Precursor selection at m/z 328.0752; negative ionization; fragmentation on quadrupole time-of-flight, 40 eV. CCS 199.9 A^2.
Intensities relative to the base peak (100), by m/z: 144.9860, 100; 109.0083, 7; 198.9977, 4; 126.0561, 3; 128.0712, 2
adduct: [M-H]-
candidate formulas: C14H17FNO5P (-1.1 ppm), C15H17ClFNO4 (-1.6 ppm), C14H9F2N7O (-3.6 ppm), C10H20ClN3O5S (+3.8 ppm), C16H13ClFN5 (-5.7 ppm); 72 CHNOPSFCl formulas within 10 ppm
formula: C15H17ClFNO4
smiles: CC(Oc1ccc(F)cc1Cl)C(=O)N1CCC(C(=O)O)CC1
